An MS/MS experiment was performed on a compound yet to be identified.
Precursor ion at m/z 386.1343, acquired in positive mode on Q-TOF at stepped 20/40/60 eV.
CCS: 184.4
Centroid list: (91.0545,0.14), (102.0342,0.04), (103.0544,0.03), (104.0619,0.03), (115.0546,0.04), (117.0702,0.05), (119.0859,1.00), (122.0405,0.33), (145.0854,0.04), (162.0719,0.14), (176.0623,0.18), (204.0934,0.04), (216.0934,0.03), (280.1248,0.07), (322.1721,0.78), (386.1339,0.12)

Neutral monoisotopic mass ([M+H]+): 386.1343 - 1.0073 = 385.1270 Da
Accurate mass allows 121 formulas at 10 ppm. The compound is C20H20FN3O2S (+2.6 ppm, 12 rings plus double bonds).
Major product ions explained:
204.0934 C11H11FN3+, loss of C9H10O2S
176.0623 C9H7FN3+, loss of C11H14O2S
119.0859 C9H11+, loss of C11H10FN3O2S
117.0702 C9H9+, loss of C11H12FN3O2S
103.0544 C8H7+, loss of C12H14FN3O2S
91.0545 C7H7+, loss of C13H14FN3O2S; benzyl/tropylium
Each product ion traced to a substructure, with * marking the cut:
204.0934 *c1nnc(-c2ccccc2F)n1C1CC1
119.0859 *Cc1cc(C)ccc1C
117.0702 *Cc1cc(C)ccc1C
103.0544 *c1cc(C)ccc1C
The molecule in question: 4-cyclopropyl-3-[(2,5-dimethylphenyl)methanesulfonyl]-5-(2-fluorophenyl)-4H-1,2,4-triazole (C20H20FN3O2S), SMILES Cc1ccc(C)c(CS(=O)(=O)c2nnc(-c3ccccc3F)n2C2CC2)c1.
